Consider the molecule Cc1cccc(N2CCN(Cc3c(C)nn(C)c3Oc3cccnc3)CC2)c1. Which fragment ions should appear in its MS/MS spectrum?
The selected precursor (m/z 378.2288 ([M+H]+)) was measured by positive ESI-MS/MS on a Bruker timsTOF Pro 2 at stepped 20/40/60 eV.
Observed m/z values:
78.0348 3 C5H4N+
130.0662 8 C9H8N+
131.0735 11 C9H9N+
158.0629 3
159.0690 4
174.1037 4 C10H12N3+
175.0885 6 C10H11N2O+
202.0991 100 C11H12N3O+
Ion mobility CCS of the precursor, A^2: 194.2
